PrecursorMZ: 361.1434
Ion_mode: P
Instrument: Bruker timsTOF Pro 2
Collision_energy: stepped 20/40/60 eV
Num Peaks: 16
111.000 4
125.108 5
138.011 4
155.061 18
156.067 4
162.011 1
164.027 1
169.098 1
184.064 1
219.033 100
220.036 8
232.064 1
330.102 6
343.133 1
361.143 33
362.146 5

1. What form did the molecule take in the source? [M+H]+
2. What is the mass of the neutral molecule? 360.1353
3. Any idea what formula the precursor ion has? C18H22ClN4O2+
4. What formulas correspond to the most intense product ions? 330.102 C17H17ClN3O2+; 219.033 C11H8ClN2O+; 155.061 C10H7N2+
5. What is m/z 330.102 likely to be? C17H17ClN3O2+
6. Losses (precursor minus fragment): CH5N (methylamine) to 330.102
7. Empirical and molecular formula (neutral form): C18H21ClN4O2
8. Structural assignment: CNC(=O)C1CCCN(C(=O)c2nn(-c3ccccc3Cl)cc2C)C1
